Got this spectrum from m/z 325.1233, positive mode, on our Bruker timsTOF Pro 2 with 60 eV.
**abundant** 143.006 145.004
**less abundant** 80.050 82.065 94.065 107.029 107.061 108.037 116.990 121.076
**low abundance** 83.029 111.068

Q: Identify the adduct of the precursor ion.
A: [M+H]+
Q: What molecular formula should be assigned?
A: C15H18ClFN4O
Q: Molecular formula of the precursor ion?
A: C15H19ClFN4O+
Q: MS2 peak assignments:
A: 143.006 C7H5ClF+, 107.061 C6H7N2+, 107.029 C7H4F+, 94.065 C6H8N+, 80.050 C5H6N+
Q: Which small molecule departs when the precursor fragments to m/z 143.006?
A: C8H14N4O
Q: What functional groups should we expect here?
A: methoxy, tertiary amine, benzene ring, pyrrolidine, aryl fluoride, aryl chloride
Q: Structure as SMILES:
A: Cn1cc(C2CN(Cc3c(F)cccc3Cl)CC2OC)nn1
